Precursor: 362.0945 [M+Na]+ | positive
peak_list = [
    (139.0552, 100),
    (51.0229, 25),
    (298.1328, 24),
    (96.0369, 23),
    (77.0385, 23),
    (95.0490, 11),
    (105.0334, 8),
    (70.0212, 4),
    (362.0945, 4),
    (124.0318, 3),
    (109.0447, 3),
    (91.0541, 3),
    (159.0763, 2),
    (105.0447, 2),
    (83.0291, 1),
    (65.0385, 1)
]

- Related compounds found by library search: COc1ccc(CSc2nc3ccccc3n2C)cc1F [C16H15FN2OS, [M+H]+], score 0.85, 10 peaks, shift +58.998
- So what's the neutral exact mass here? 339.1053
- What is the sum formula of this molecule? C15H18FN3O3S
- Structural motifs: sulfone; methoxy; benzene ring; aryl fluoride
- Structure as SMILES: c1(OC)ccc(CS(=O)(=O)c2nnc3n2CCCCC3)cc1F
- MS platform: Orbitrap ID-X, MSn scans merged into one pseudo-MS2
- Energy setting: stepped or merged NCE 20/30/40/60
